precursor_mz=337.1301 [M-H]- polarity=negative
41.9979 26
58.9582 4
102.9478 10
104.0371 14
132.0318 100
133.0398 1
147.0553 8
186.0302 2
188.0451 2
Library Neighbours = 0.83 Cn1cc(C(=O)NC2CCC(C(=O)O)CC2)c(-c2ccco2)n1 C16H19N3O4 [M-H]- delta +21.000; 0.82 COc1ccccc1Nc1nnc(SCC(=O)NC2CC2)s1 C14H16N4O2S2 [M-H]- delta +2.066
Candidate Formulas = C14H23FO8 (-0.9 ppm), C13H19ClN8O (+1.0 ppm), C18H18N4O3 (-1.5 ppm), C12H23ClN4O5 (+5.0 ppm); 30 CHNOPSFCl formulas within 5 ppm
Formula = C18H18N4O3
Precursor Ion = C18H17N4O3-
Fragments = 147.0553 C8H7N2O-, 132.0318 C7H4N2O-, 104.0371 C6H4N2-, 41.9979 CNO-
Smiles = COc1ccn2ncc(C(=O)NC(Cc3ccccc3)C(N)=O)c2c1
Instrument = Orbitrap ID-X
Collision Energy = NCE 60
